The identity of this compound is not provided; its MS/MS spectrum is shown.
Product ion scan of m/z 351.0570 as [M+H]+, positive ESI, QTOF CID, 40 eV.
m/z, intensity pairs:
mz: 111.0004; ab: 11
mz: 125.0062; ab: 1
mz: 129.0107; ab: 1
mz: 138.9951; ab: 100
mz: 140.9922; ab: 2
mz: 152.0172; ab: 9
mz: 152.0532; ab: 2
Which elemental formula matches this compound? C16H15ClN2O3S
Give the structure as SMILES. CN1CCc2c(sc(NC(=O)c3ccc(Cl)cc3)c2C(=O)O)C1
